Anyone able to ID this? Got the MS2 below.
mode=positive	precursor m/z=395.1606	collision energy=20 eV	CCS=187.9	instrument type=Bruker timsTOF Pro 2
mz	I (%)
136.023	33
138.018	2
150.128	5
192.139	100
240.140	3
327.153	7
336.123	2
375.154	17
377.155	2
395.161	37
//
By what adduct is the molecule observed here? [M+H]+. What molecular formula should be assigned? C20H24F2N2O2S. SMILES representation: CC(=O)NC12CC3CC(C1)CC(C(=O)Nc1ccccc1SC(F)F)(C3)C2. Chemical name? N-{2-[(difluoromethyl)sulfanyl]phenyl}-3-acetamidoadamantane-1-carboxamide.
